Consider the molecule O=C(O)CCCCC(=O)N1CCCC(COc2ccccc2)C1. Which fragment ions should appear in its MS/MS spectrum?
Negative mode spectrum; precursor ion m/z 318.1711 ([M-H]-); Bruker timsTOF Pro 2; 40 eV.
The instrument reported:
m/z          intensity    label
======================================
93.0351      100          C6H5O-
83.0511      17           C5H7O-
81.0354      16           C5H5O-
Collision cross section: 176.9
